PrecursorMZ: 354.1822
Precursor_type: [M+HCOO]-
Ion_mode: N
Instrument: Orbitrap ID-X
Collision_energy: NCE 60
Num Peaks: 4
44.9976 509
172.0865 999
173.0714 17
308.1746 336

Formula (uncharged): C19H23N3O. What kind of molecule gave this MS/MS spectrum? Benzodiazines. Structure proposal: Cc1nc2ccc(NC(=O)CC3CC4CCC3C4)cc2nc1C.
